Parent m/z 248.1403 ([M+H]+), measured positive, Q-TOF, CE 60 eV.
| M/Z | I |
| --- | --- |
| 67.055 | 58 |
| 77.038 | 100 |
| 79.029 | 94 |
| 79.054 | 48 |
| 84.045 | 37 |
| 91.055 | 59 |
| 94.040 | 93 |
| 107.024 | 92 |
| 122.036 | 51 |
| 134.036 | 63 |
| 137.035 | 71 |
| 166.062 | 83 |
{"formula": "C13H17N3O2", "rdbe": "7", "groups": "ester, methoxy, aniline nitrogen, pyrrolidine, pyrimidine", "smiles": "COC(=O)c1cnc(N2CCCC23CCC3)nc1"}
